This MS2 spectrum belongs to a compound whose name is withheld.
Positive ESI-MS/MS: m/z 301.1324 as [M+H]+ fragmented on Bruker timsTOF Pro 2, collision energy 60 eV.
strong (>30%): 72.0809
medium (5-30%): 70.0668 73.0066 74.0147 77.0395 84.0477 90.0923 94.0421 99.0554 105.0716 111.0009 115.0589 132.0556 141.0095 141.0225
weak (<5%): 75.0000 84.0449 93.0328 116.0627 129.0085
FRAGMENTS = 111.0009 C6H4Cl+; 77.0395 C6H5+; 72.0809 C4H10N+
FORMULA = C14H21ClN2O3
SMILES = CC(CNC(=O)NCC(C)(C)O)Oc1cccc(Cl)c1
